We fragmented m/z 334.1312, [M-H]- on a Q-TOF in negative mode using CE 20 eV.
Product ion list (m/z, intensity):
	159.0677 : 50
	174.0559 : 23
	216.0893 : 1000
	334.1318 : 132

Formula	C18H17N5O2
Smiles	O=C(Cc1ccccc1)NCC(=O)Nc1ccc(-c2nnc[nH]2)cc1
